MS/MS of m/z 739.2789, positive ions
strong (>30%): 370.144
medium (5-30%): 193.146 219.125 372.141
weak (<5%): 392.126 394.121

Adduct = [2M+H]+
Formula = C19H20ClN5O
Precursor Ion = C38H41Cl2N10O2+
Rdbe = 12
Smiles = O=C(c1[nH]c2ccccc2c1Cl)N1CCC(c2nncn2C2CC2)CC1
Instrument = Bruker timsTOF Pro 2
Collision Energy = 40 eV
Ccs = 266.6
